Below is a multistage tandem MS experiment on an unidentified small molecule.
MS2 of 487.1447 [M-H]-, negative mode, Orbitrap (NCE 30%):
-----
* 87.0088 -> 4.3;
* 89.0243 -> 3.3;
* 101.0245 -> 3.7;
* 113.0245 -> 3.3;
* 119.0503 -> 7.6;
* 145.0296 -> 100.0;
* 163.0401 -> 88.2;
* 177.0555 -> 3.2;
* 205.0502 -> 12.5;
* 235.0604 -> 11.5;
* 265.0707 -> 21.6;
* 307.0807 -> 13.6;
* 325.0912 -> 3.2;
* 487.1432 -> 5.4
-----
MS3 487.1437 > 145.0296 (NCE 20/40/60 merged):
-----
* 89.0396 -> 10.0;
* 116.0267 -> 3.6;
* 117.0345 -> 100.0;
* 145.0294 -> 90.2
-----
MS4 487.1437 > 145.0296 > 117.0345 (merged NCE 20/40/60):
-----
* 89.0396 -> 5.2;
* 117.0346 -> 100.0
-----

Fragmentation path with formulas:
C21H27O13- -(C12H22O11)-> C9H5O2- -(CO)-> C8H5O-
1. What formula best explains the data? C21H28O13
2. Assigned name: alpha-D-Glucopyranoside, beta-L-fructofuranosyl 6-O-[(2E)-3-(4-hydroxyphenyl)-1-oxo-2-propen-1-yl]-
3. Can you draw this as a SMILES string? O=C(C=Cc1ccc(O)cc1)OCC1OC(OC2(CO)OC(CO)C(O)C2O)C(O)C(O)C1O
